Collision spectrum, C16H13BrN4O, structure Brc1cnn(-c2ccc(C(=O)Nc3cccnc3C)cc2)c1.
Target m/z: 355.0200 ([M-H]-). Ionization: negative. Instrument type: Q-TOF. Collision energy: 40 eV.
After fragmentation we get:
78.919  89 Br-
133.041  33 C7H5N2O-
169.963  7
193.961  19
220.972  100 C9H6BrN2-
257.084  3 C16H9N4-
337.010  15 C16H10BrN4-
355.020  23 C16H12BrN4O-
Collision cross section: 179.1
